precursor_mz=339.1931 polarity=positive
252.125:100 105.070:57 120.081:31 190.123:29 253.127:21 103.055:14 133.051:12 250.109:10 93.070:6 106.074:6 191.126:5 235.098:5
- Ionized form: [M+H]+
- Formula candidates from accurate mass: C18H22N6O (+0.9 ppm), C16H27N4O2P (-4.0 ppm), C13H28FN4O3P (-7.3 ppm), C14H28ClFN4O2 (-7.9 ppm), C18H27FN2OS (+8.9 ppm); 36 CHNOPSFCl formulas within 10 ppm
- Which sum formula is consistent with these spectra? C18H22N6O
- Can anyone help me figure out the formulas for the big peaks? 252.125 C14H14N5+; 250.109 C14H12N5+; 190.123 C12H16NO+; 133.051 C6H5N4+; 120.081 C8H10N+; 105.070 C8H9+; 103.055 C8H7+; 93.070 C7H9+
- Double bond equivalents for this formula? 11
- Anyone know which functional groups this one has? alcohol; tertiary amine; benzene ring; pyrrolidine; pyrazole; pyrimidine
- Putative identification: 1-({2-[({1-methyl-1H-pyrazolo[3,4-d]pyrimidin-4-yl}amino)methyl]phenyl}methyl)pyrrolidin-3-ol
- Elucidated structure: Cn1ncc2c(NCc3ccccc3CN3CCC(O)C3)ncnc21
- Instrument: Bruker timsTOF Pro 2
- CE: 40 eV
- Collision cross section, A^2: 177.3
